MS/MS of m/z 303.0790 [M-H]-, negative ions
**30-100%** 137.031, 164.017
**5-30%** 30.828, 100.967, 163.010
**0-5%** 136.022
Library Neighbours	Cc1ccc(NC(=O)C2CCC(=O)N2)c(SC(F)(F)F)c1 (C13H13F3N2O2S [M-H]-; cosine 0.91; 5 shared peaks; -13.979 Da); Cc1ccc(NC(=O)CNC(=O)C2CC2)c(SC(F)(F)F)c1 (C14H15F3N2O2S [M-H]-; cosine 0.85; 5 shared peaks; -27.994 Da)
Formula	C13H15F3N2OS
Fragments	164.017 C8H6NOS-, 137.031 C7H7NS-, 100.967 CF3S-
Smiles	Cc1ccc(NC(=O)C2CCNC2)c(SC(F)(F)F)c1
Name	N-{4-methyl-2-[(trifluoromethyl)sulfanyl]phenyl}pyrrolidine-3-carboxamide
Instrument	Bruker timsTOF Pro 2
Collision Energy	60 eV
Ccs	165.4
